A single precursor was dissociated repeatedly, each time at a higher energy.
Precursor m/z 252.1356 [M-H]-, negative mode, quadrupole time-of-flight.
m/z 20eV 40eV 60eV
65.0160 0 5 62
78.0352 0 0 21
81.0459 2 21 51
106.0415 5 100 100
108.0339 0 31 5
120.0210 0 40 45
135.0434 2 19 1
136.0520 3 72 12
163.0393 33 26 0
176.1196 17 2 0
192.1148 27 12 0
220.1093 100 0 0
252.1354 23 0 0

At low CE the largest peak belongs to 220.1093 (C11H14N3O2-); by high CE, 106.0415 (C5H4N3-) is largest.
FRAGMENTS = 220.1093 C11H14N3O2-; 192.1148 C10H14N3O-; 176.1196 C10H14N3-; 136.0520 C6H6N3O-; 108.0339 C5H4N2O-; 106.0415 C5H4N3-; 81.0459 C4H5N2-; 65.0160 C3HN2-
FORMULA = C12H19N3O3
SMILES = COC(=O)C(NC(=O)c1cc(C)n[nH]1)C(C)(C)C
